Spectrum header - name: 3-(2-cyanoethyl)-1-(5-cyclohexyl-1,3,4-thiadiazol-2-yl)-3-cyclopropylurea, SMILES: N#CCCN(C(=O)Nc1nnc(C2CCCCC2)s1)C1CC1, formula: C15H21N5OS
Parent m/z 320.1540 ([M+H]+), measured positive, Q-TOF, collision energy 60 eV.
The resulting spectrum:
MAJOR (> 30 %)	127.9921 [C3H2N3OS+] 210.0706 [C9H12N3OS+]
MODERATE (5–30 %)	83.0862 [C6H11+] 84.9864 [C2HN2S+] 85.9701 100.9810
MINOR (≤ 5 %)	81.0703 [C6H9+] 110.0966
Ion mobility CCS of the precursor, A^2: 180.2
